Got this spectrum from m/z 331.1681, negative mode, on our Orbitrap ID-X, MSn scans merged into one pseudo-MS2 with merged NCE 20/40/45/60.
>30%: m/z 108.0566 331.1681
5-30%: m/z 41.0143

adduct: [M-H]-
candidate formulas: C21H23F3 (+0.6 ppm), C16H21FN6O (-2.1 ppm), C10H26ClFN6O3 (+4.5 ppm); 18 CHNOPSFCl formulas within 5 ppm
formula: C16H21FN6O
fragments: 108.0566 C5H6N3-
smiles: Cc1ccnc(N2CCN(c3nc(C(C)C)c(F)c(=O)[nH]3)CC2)n1
